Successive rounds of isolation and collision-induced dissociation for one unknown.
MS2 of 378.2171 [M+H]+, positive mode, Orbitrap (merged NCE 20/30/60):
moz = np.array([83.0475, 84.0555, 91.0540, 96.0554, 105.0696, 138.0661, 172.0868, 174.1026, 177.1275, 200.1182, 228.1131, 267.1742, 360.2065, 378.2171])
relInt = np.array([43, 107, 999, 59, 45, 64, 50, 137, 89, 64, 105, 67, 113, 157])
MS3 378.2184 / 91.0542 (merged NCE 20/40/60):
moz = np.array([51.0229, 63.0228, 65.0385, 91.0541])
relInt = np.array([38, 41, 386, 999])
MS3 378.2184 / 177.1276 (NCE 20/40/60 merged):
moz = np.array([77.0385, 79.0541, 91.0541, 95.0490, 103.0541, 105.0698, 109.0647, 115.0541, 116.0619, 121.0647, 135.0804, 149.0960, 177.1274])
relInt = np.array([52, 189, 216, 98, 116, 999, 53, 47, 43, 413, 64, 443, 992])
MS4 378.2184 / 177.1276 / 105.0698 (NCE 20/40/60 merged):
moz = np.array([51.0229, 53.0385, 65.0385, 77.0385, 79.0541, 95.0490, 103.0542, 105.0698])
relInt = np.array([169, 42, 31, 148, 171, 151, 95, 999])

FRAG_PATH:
C23H28N3O2+, minus C16H21N3O2 gives C7H7+
C23H28N3O2+, minus C11H11N3O gives C12H17O+, minus C4H8O gives C8H9+
- Provide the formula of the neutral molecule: C23H27N3O2
- Which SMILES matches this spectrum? c1cccc(Cn2nccc2NC(=O)C(C)Oc2cc(C)ccc2C(C)C)c1
